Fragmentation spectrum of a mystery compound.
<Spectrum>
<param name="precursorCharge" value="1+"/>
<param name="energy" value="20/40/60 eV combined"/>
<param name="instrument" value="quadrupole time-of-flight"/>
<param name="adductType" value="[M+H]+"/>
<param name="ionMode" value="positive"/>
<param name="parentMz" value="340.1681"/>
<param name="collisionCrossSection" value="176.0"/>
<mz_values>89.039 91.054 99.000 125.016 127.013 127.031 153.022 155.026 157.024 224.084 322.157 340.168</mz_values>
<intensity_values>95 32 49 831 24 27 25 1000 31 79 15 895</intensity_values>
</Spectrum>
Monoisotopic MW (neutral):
339.1601
Main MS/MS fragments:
155.026 C8H8ClO+; 125.016 C7H6Cl+; 89.039 C7H5+
Deduce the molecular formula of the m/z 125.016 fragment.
C7H6Cl+
Q: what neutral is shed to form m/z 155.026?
C10H19NO2
Which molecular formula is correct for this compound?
C18H26ClNO3
What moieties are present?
alcohol, methoxy, tertiary amine, benzene ring, pyrrolidine, aryl chloride
Structure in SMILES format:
COc1cc(Cl)ccc1CN1CCCC1C1COCCC1(C)O
